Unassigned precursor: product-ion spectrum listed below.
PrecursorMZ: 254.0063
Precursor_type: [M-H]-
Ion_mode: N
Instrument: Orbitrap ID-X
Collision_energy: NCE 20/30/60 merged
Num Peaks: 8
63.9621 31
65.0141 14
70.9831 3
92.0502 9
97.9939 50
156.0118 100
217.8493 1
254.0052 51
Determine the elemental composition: C9H9N3O2S2. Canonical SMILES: Nc1ccc(S(=O)(=O)Nc2nccs2)cc1. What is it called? sulfathiazole.
